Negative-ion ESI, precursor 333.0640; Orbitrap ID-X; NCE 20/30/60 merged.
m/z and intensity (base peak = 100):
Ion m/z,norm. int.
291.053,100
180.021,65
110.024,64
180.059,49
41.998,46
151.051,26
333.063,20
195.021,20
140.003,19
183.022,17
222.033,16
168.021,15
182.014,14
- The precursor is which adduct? [M-H]-
- Mass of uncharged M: 334.0720
- What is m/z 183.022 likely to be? C9H8ClO2-
- Key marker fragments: 41.998 = cyanate
- Assigned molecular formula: C16H15ClN2O4
- Total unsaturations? 10
- Structural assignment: O=C(NCCN1Cc2cc(Cl)ccc2OCC1=O)c1ccoc1
